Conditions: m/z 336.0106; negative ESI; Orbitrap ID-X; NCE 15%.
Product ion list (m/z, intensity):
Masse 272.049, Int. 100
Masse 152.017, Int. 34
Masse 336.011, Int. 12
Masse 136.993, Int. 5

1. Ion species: [M-H]-
2. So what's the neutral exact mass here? 337.0191
3. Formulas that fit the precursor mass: C9H11ClF3NO7 (+0.8 ppm), C12H7N3O9 (-1.0 ppm), C19H6F3NS (+1.7 ppm), C13H11N3O4S2 (-3.6 ppm); 48 CHNOPSFCl formulas within 5 ppm
4. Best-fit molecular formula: C13H11N3O4S2
5. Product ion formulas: 272.049 C13H10N3O2S-; 152.017 C7H6NOS-; 136.993 C6H3NOS-
6. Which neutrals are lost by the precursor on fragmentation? O2S (sulfur dioxide) to 272.049
7. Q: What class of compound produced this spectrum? Carboxylic acids and derivatives / Amino acids, peptides, and analogues
8. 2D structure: CN1C(C(=O)Nc2ccccn2)=C(O)c2sccc2S1(=O)=O
9. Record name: tenoxicam
